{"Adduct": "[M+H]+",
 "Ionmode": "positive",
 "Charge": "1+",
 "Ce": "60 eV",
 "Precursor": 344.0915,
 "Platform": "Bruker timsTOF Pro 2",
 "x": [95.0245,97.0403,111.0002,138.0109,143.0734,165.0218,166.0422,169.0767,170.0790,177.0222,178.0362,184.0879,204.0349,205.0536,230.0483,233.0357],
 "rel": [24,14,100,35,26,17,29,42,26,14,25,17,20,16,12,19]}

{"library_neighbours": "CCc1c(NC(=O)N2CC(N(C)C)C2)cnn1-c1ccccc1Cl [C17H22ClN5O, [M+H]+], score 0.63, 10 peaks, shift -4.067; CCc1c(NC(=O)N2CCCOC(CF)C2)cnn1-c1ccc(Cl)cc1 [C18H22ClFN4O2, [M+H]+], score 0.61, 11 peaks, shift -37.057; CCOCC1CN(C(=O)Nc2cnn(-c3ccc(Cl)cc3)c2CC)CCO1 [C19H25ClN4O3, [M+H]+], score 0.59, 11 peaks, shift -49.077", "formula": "C16H14ClN5O2", "groups": "amide; benzene ring; pyrazole; aryl chloride", "name": "N-[1-(3-chlorophenyl)-5-ethyl-1H-pyrazol-4-yl]-6-oxo-1,6-dihydropyridazine-3-carboxamide", "smiles": "CCc1c(NC(=O)c2ccc(=O)[nH]n2)cnn1-c1cccc(Cl)c1"}
